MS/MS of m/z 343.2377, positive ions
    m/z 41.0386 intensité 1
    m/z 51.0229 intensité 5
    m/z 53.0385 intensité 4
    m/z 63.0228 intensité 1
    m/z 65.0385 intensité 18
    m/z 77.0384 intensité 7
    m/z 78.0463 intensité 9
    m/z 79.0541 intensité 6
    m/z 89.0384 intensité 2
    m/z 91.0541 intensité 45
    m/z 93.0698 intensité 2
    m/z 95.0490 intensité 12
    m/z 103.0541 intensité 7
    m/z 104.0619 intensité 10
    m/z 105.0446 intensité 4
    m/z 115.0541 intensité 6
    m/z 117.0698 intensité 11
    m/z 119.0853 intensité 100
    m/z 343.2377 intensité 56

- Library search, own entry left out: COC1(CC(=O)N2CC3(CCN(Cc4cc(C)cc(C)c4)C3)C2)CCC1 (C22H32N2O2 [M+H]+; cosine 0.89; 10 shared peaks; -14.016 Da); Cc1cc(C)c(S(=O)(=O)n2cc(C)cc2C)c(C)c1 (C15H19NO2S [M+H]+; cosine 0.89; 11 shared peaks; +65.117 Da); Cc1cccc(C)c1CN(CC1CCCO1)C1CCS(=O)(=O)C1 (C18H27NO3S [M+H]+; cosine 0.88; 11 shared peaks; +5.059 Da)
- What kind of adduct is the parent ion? [M+H]+
- Empirical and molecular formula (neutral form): C21H30N2O2
- Structure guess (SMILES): Cc1ccc(C)c(CN2C3CCC2CC2(C3)CN(C)C(=O)C(C)O2)c1
- Instrument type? Orbitrap ID-X, MSn scans merged into one pseudo-MS2
- CE: NCE 20/40/45/60 merged
